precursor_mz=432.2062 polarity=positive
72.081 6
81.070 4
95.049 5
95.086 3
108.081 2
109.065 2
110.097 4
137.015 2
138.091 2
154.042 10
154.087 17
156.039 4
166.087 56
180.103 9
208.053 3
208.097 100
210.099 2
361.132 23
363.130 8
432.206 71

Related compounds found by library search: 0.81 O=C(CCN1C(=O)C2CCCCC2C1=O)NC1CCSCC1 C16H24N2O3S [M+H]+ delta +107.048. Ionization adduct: [M+H]+. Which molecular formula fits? C23H30ClN3O3. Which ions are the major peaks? 361.132 C19H22ClN2O3+; 208.097 C11H14NO3+; 166.087 C9H12NO2+. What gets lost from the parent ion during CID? C4H9N (pyrrolidine) to 361.132. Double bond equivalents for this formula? 10. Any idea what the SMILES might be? O=C(CCN1C(=O)C2CCCCC2C1=O)NCC(c1ccccc1Cl)N1CCCC1. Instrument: Bruker timsTOF Pro 2. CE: stepped 20/40/60 eV. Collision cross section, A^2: 198.0.
